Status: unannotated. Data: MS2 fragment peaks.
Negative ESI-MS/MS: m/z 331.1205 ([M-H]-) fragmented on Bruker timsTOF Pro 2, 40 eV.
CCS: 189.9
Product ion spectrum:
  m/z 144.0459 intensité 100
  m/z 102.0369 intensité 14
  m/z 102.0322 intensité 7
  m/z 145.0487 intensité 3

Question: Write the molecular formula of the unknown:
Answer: C19H16N4O2
Question: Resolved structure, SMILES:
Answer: C#CCNC(=O)c1ccc(NCc2cc(-c3ccccc3)on2)nc1
